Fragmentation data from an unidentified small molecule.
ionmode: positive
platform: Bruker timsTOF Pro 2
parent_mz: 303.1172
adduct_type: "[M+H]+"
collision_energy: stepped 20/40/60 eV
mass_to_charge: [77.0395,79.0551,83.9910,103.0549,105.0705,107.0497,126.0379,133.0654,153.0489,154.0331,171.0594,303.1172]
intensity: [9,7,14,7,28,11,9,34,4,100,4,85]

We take [M+H]+, so the intact neutral weighs 303.1172 - 1.0073 = 302.1099 Da.
formula_candidates=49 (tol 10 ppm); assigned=C16H18N2O2S; error=+3.4 ppm; rdbe=9
Peak-by-peak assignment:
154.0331 C7H8NOS+, loss of C9H11NO
133.0654 C9H9O+, loss of C7H10N2OS
126.0379 C6H8NS+, loss of C10H11NO2
107.0497 C7H7O+, loss of C9H12N2OS
105.0705 C8H9+, loss of C8H10N2O2S
103.0549 C8H7+, loss of C8H12N2O2S
83.9910 C3H2NS+, loss of C13H17NO2
79.0551 C6H7+, loss of C10H12N2O2S
77.0395 C6H5+, loss of C10H14N2O2S; phenyl
Structure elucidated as CC(C)c1nc(C(=O)NC2COc3ccccc3C2)cs1; its formula is C16H18N2O2S.
